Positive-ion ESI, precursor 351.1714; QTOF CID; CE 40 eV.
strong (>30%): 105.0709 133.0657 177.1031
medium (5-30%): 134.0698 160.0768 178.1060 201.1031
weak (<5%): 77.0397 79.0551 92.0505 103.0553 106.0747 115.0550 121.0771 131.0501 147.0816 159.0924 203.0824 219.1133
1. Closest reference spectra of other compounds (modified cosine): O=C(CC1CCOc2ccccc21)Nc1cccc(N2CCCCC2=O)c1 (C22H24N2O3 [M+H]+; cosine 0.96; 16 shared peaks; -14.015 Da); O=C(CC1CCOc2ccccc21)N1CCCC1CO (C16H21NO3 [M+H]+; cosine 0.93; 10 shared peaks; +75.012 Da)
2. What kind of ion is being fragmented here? [M+H]+
3. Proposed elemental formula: C21H22N2O3
4. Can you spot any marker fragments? 77.0397 = phenyl
5. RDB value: 12
6. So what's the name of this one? 2-(3,4-dihydro-2H-1-benzopyran-4-yl)-N-[3-(2-oxopyrrolidin-1-yl)phenyl]acetamide
7. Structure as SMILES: C1CC(CC(=O)Nc2cccc(N3CCCC3=O)c2)c2ccccc2O1
